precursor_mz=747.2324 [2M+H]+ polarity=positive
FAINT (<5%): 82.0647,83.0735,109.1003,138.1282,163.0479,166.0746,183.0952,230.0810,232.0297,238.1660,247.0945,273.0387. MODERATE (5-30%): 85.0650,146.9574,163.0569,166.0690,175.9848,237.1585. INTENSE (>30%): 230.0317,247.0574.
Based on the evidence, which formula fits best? C15H23N3O4S2
Major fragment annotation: 146.9574 C4H3O2S2+, 85.0650 C5H9O+
Structure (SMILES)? COC1CC(NC(=O)NCC2CCN(S(=O)(=O)c3cccs3)C2)C1
Which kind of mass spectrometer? Bruker timsTOF Pro 2
Energy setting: 60 eV
Collision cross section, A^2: 267.2
